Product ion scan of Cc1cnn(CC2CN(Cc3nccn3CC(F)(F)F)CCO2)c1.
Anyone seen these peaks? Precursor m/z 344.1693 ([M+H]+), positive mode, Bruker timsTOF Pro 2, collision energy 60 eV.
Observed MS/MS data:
**HIGH, > 30 %** 112.077; 121.077
**MID, 5–30 %** 82.065; 84.081; 95.061; 109.077; 139.088; 163.049
